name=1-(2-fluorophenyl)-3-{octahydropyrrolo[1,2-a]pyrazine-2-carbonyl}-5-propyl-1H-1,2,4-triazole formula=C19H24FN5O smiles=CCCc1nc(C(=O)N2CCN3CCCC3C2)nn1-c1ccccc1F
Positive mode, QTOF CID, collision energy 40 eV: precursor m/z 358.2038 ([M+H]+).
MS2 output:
major (over 30%): [231.1049 / 232.0896 / 275.1309]
moderate (5 to 30%): [124.1004 / 125.1081 / 135.0361 / 153.1030 / 234.1043 / 250.0991 / 315.1622 / 340.1936 / 358.2047]
minor (up to 5%): [97.0772 / 110.0969 / 135.0926 / 163.0310 / 164.0880 / 206.1095 / 289.1461 / 356.1888]
